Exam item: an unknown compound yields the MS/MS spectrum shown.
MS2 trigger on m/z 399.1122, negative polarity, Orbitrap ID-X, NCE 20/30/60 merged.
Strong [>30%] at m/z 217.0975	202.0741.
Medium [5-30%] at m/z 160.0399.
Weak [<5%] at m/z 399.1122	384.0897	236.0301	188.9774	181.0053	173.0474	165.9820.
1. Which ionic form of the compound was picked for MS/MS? [M-H]-
2. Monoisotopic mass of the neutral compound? 400.1190
3. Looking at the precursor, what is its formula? C21H20ClN2O4-
4. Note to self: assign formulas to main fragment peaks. 217.0975 C12H13N2O2-; 202.0741 C11H10N2O2-; 160.0399 C9H6NO2-
5. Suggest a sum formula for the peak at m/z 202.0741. C11H10N2O2-
6. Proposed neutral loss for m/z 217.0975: C9H7ClO2
7. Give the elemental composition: C21H21ClN2O4
8. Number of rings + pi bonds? 12
9. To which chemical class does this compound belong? Benzenoids > Benzene and substituted derivatives
10. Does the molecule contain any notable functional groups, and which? amide; lactam; methoxy; benzene ring; pyrrolidine; aryl chloride
11. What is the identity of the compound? 1'-[2-(3-CHLORO-4-METHOXYPHENYL)ACETYL]-5-METHOXY-1,2-DIHYDROSPIRO[INDOLE-3,3'-PYRROLIDIN]-2-ONE
12. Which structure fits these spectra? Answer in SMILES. COc1ccc2c(c1)C1(CCN(C(=O)Cc3ccc(OC)c(Cl)c3)C1)C(=O)N2
